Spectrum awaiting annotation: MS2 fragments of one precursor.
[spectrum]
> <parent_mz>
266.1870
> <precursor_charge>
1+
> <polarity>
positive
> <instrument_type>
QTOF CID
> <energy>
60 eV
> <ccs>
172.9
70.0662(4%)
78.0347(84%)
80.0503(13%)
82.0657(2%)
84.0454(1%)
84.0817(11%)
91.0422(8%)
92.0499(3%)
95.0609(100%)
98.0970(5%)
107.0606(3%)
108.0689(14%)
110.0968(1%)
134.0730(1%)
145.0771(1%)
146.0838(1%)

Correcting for [M+H]+, the parent compound comes out at 266.1870 - 1.0073 = 265.1797 Da.
Neutral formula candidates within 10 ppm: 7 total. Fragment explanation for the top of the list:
C14H23N3O2 +2.6 ppm, 99%
C12H28NO3P -3.6 ppm, 55%
C7H20FN9O +8.4 ppm, 58%
Most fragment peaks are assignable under C14H23N3O2, so it is kept (+2.6 ppm, RDBE 5).
Main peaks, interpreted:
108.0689 C6H8N2+, loss of C8H16NO2
95.0609 C5H7N2+, loss of C9H17NO2
84.0817 C5H10N+, loss of C9H14N2O2
80.0503 C5H6N+, loss of C9H18N2O2
78.0347 C5H4N+, loss of C9H20N2O2
Fragment-to-structure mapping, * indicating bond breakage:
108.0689 *Cc1ccnc(N)c1
95.0609 *c1ccnc(N)c1
80.0503 *c1ccnc(*)c1
78.0347 *c1ccnc(*)c1
Conclusion: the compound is COCC1CN(Cc2ccnc(N)c2)CC(C)(C)O1, formula C14H23N3O2.
